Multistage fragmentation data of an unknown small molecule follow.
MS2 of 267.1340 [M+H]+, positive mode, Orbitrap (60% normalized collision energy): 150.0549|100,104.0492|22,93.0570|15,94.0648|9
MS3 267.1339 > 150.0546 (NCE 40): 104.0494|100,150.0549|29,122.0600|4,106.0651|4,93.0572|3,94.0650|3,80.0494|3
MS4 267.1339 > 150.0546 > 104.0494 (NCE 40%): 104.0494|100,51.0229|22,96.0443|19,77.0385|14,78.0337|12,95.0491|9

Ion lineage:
C13H19N2O4+ -(C5H11NO2)-> C8H8NO2+ -(CH2O2)-> C7H6N+
Candidate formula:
C13H18N2O4
Candidate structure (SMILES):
CC(C)(C)OC(=O)NC(Cc1ccncc1)C(=O)O
